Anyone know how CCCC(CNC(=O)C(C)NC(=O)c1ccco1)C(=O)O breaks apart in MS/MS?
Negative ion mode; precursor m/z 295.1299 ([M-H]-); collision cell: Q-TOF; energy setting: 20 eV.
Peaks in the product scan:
113.0357 31
113.0609 5
130.0878 17
164.0354 6
181.0620 100
295.1304 74
